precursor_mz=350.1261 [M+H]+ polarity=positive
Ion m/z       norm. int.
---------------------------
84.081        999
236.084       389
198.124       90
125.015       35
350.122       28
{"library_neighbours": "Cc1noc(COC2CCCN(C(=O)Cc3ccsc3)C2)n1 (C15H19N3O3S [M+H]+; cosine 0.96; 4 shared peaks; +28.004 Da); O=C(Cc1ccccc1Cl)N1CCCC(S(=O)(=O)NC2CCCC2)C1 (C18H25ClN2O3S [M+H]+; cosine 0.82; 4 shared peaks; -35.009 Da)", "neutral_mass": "349.1193", "formula": "C17H20ClN3O3", "fragments": "236.084 C13H15ClNO+, 198.124 C9H16N3O2+, 125.015 C7H6Cl+, 84.081 C5H10N+", "smiles": "COCc1noc(C2CCCCN2C(=O)Cc2ccccc2Cl)n1", "instrument": "Orbitrap ID-X", "collision_energy": "NCE 20%"}
